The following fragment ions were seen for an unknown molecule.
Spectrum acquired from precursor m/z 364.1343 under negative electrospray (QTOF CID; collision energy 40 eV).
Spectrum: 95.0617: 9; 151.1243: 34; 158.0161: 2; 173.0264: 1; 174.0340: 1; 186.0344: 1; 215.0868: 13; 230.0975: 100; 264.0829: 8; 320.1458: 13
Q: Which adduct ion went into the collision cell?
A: [M-H]-
Q: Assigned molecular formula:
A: C17H23N3O4S
Q: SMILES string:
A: Cc1nn(CC(C)C)c(C)c1S(=O)(=O)NCc1ccc(C(=O)O)cc1
